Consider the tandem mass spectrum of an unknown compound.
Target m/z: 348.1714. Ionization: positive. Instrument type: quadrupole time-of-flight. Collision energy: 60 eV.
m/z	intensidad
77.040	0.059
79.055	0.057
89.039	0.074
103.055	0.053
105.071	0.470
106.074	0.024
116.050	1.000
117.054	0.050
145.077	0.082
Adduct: [M+H]+
Neutral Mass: 347.1634
Precursor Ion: C21H22N3O2+
Fragments: 145.077 C9H9N2+, 116.050 C8H6N+, 105.071 C8H9+, 89.039 C7H5+, 77.040 C6H5+
Diagnostic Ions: 77.040 = phenyl
Formula: C21H21N3O2
Rdbe: 13
Groups: amide, lactam, nitrile, benzene ring
Smiles: Cc1ccccc1CC(=O)NC1CCN(Cc2ccc(C#N)cc2)C1=O
